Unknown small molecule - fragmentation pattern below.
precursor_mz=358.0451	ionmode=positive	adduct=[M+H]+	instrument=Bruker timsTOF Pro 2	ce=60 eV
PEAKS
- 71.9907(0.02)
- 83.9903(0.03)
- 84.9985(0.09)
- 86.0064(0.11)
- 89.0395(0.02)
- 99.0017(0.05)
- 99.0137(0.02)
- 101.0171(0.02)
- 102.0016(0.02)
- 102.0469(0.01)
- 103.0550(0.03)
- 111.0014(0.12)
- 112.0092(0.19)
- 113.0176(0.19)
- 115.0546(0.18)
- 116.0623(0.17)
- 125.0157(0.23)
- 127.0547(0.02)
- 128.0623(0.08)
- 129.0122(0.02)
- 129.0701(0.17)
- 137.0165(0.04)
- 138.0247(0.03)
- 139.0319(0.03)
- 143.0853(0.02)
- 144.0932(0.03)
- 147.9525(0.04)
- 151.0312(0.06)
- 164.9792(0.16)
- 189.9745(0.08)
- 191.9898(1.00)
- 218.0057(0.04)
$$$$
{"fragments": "191.9898 C4H6N3O2S2+, 164.9792 C3H5N2O2S2+, 129.0701 C10H9+, 125.0157 C7H6Cl+, 116.0623 C9H8+, 115.0546 C9H7+, 113.0176 C4H5N2S+, 112.0092 C4H4N2S+", "diagnostic_ions": "125.0157 = chlorobenzyl", "formula": "C14H16ClN3O2S2", "rdbe": "8", "smiles": "NS(=O)(=O)c1cnc(N2CCC(c3ccc(Cl)cc3)CC2)s1"}
